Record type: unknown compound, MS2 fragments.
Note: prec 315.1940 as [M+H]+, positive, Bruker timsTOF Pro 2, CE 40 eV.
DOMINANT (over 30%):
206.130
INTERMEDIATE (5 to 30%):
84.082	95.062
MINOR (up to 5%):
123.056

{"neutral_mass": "314.1855", "formula": "C16H22N6O", "rdbe": "9", "groups": "amide, pyrrolidine, pyrazole", "smiles": "Cn1nccc1CC(=O)N1CCCC1Cn1cc(C2CC2)nn1"}
